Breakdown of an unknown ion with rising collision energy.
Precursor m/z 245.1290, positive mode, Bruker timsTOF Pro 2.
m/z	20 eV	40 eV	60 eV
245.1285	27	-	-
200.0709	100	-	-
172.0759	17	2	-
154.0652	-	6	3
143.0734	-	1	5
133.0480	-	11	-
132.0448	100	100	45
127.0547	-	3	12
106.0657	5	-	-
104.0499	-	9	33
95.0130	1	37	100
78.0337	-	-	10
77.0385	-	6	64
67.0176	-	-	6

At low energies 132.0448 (C8H6NO+) dominates the spectrum; 95.0130 (C5H3O2+) does so at high energies.
Q: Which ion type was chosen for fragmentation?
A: [M+H]+
Q: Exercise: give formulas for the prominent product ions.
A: 200.0709 C12H10NO2+, 172.0759 C11H10NO+, 132.0448 C8H6NO+, 104.0499 C7H6N+, 95.0130 C5H3O2+, 77.0385 C6H5+
Q: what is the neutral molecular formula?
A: C14H16N2O2
Q: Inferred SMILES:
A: CN(C)Cc1ccccc1NC(=O)c1ccoc1
